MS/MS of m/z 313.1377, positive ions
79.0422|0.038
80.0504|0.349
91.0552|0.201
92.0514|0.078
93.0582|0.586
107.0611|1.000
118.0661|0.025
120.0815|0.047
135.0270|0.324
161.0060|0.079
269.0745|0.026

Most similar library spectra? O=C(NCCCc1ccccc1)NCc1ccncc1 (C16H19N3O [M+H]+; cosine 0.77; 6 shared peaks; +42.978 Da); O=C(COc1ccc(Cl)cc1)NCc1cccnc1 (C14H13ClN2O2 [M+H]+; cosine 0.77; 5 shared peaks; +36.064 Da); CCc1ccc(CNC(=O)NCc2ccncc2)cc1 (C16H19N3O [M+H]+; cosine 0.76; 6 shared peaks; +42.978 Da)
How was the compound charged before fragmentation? [M+H]+
Which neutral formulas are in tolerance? C18H20N2OS (+2.5 ppm), C13H26FO3PS (-6.4 ppm), C14H26ClFO2S (-7.0 ppm); 41 CHNOPSFCl formulas within 10 ppm
Molecular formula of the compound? C18H20N2OS
Annotate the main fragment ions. 161.0060 C9H5OS+; 135.0270 C8H7S+; 120.0815 C8H10N+; 107.0611 C6H7N2+; 93.0582 C6H7N+; 91.0552 C7H7+; 80.0504 C5H6N+; 79.0422 C5H5N+
Compound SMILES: CC(C)C(NC(=O)C1CSc2ccccc21)c1ccncc1
Instrument: Bruker timsTOF Pro 2
Energy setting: 60 eV
CCS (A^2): 173.5
